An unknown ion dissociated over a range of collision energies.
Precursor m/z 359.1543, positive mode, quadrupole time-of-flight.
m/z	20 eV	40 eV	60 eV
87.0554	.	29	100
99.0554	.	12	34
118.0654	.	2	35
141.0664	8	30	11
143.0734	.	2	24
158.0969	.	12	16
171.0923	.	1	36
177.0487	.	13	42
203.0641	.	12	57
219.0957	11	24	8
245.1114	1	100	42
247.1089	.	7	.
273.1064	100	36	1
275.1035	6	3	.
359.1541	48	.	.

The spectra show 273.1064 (C15H17N2OS+) as the strongest signal at low energy, with 87.0554 (C3H7N2O+) taking its place at high energy.
1. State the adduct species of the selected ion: [M+H]+
2. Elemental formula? C18H22N4O2S
3. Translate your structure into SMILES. CC(Sc1nccn1-c1ccccc1C(C)C)C(=O)N1CCNC1=O
4. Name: 1-[2-({1-[2-(propan-2-yl)phenyl]-1H-imidazol-2-yl}sulfanyl)propanoyl]imidazolidin-2-one
